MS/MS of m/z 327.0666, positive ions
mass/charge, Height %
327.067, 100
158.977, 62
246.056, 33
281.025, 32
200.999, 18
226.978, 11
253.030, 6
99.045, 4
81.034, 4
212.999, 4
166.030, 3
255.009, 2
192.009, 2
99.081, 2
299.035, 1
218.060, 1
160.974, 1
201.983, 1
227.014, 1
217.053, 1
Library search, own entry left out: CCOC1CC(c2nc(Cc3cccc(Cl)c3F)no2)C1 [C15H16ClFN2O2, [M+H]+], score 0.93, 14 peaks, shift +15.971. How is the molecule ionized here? [M+H]+. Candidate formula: C15H16Cl2N2O2. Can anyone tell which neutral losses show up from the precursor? C2H6O (ethanol) to 281.025. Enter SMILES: CCOC1CC(c2nc(Cc3cc(Cl)ccc3Cl)no2)C1. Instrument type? Bruker timsTOF Pro 2. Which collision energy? 20 eV. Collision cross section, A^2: 166.6.
